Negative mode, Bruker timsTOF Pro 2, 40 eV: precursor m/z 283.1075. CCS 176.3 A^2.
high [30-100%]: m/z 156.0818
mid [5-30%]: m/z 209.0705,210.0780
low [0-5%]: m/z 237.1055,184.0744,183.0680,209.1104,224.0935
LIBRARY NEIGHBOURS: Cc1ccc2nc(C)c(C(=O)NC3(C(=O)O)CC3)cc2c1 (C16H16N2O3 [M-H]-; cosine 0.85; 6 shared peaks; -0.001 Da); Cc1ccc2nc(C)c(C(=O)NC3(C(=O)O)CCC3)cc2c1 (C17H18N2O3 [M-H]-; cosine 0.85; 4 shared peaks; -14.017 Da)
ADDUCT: [M-H]-
FORMULA: C16H16N2O3
PRECURSOR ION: C16H15N2O3-
SMILES: Cc1nc2cc(C)ccc2cc1C(=O)NC1(C(=O)O)CC1
